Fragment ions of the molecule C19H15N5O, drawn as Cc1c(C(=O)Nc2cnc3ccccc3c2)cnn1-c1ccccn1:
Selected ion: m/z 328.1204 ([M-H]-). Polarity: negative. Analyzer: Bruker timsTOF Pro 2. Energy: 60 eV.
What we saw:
93.046 95
116.051 87
117.046 10
143.062 100
